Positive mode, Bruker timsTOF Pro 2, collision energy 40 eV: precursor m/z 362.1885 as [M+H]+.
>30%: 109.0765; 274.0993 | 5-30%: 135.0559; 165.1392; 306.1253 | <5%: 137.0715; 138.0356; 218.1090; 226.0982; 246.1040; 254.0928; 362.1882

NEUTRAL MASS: 361.1802
FORMULA: C19H24FN3O3
FRAGMENTS: 306.1253 C15H17FN3O3+; 274.0993 C14H13FN3O2+; 254.0928 C14H12N3O2+; 218.1090 C12H13FN3+; 109.0765 C6H9N2+
NEUTRAL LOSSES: C4H8 (butene) to 306.1253
RDBE: 9
SMILES: c1(C(=O)OC)ccc(F)c(NC(=O)Cc2c(C)nn(CC(C)C)c2C)c1
NAME: methyl 3-{2-[3,5-dimethyl-1-(2-methylpropyl)-1H-pyrazol-4-yl]acetamido}-4-fluorobenzoate
